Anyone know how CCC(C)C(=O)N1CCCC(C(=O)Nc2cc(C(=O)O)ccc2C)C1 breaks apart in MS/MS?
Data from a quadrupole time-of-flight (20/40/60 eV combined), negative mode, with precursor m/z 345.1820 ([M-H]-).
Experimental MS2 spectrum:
strong (>30%): 345.181 [C19H25N2O4-] 217.134 [C13H17N2O-]
medium (5-30%): 301.191 [C18H25N2O2-] 106.066 [C7H8N-] 126.093 [C7H12NO-]
weak (<5%): 110.061 [C6H8NO-] 83.051 [C5H7O-] 278.086 168.139 [C10H18NO-]
Ion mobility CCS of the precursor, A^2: 194.3
